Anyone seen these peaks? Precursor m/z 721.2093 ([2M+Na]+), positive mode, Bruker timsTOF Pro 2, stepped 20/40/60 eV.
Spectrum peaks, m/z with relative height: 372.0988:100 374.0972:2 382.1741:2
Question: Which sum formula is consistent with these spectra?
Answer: C16H19N3O4S
Question: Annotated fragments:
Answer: 372.0988 C16H19N3NaO4S+
